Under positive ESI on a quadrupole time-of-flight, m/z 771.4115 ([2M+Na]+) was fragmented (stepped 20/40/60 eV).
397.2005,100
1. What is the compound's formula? C23H26N4O
2. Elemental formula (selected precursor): C46H52N8NaO2+
